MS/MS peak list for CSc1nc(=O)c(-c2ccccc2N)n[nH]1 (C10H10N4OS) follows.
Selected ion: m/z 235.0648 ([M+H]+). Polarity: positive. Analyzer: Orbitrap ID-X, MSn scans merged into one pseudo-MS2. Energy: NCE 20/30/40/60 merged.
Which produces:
<pre>
46.9949; 78
63.0229; 164
64.0181; 93
65.0385; 255
74.0057; 358
75.0229; 95
81.0334; 74
89.0166; 101
90.0338; 388
92.0493; 229
117.0116; 73
117.0447; 302
119.0603; 711
134.0712; 274
135.0553; 89
145.0397; 755
162.0662; 124
217.0543; 239
235.0649; 999
</pre>
